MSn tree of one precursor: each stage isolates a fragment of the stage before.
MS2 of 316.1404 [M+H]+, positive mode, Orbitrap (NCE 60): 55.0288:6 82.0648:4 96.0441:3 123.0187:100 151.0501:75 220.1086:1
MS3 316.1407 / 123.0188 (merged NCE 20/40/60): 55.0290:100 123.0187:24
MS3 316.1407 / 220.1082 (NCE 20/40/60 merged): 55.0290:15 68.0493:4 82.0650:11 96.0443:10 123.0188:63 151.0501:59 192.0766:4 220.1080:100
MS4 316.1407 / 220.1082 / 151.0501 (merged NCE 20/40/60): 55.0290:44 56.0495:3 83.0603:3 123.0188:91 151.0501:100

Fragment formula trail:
C15H18N5O3+, minus C10H15N3O gives C5H3N2O2+
C15H18N5O3+, minus C4H4N2O gives C11H14N3O2+, minus C4H7N gives C7H7N2O2+
1. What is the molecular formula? C15H17N5O3
2. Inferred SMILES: O=C(c1cnn2c1OCCC2)N1CCC(Oc2cccnn2)C1
